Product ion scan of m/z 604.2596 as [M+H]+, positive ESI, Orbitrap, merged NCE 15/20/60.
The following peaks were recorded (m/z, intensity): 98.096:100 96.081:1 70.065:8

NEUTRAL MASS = 603.2525
CANDIDATE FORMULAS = C32H35ClFN7O2 (-0.3 ppm), C25H31F6N9O2 (+3.0 ppm), C30H31F6N7 (-3.6 ppm); 278 CHNOPSFCl formulas within 5 ppm
FORMULA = C32H35ClFN7O2
FRAGMENTS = 98.096 C6H12N+, 70.065 C4H8N+
GROUPS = amide, tertiary amine, aniline nitrogen, nitrile, benzene ring, piperazine, pyrrolidine
SMILES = C=C(F)C(=O)N1CCN(c2nc(OCC3CCCN3C)nc3c2CCN(c2cccc4cccc(Cl)c24)C3)CC1CC#N
